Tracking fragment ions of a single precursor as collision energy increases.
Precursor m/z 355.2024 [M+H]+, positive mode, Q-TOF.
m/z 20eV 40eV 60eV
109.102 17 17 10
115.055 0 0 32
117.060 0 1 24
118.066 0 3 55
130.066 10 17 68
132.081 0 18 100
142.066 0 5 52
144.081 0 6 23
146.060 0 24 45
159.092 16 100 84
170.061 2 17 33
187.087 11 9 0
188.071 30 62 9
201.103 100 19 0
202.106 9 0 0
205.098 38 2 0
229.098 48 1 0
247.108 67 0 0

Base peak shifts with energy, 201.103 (C12H13N2O+) first, then 132.081 (C9H10N+) at the top of the ramp.
1. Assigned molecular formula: C21H26N2O3
2. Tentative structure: CC(=O)NC(Cc1c[nH]c2ccccc12)C(=O)OCC1CC2CCC1C2
